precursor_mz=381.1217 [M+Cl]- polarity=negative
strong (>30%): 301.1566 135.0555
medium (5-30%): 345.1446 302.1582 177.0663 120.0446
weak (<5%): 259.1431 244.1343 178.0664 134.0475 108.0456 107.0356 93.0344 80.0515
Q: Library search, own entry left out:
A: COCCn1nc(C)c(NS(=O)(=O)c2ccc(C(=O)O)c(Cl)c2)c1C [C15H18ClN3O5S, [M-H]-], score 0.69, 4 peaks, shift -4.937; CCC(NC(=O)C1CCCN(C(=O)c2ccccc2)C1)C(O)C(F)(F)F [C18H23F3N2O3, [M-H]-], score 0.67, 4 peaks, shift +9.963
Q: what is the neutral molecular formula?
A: C18H22N2O5
Q: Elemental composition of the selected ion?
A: C18H22ClN2O5-
Q: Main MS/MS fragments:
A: 301.1566 C17H21N2O3-, 177.0663 C9H9N2O2-, 135.0555 C7H7N2O-
Q: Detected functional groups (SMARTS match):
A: carboxylic acid; amide; lactam; benzene ring
Q: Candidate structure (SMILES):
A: N(C(=O)C1(C(=O)O)C(C)(C)C1(C)C)c1ccc2c(c1)N(C)C(=O)CO2
Q: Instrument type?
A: Bruker timsTOF Pro 2
Q: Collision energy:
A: stepped 20/40/60 eV
Q: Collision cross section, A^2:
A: 191.5
